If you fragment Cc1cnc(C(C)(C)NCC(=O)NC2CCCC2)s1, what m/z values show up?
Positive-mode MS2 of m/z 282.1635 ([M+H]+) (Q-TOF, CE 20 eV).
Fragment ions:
low (0-5%): m/z 143.1183 [C7H15N2O+]
mid (5-30%): m/z 183.1498 [C10H19N2O+]
high (30-100%): m/z 140.0536 [C7H10NS+]
Collision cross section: 169.9
